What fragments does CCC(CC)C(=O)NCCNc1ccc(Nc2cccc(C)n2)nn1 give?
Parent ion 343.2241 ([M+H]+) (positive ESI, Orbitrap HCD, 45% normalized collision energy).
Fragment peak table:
228.1242;1.00 "C12H14N5+"
142.1224;0.65 "C8H16NO+"
185.0819;0.44 "C10H9N4+"
245.1507;0.43 "C12H17N6+"
202.1084;0.35 "C10H12N5+"
71.0853;0.19 "C5H11+"
343.2231;0.07 "C18H27N6O+"
325.2130;0.06 "C18H25N6+"
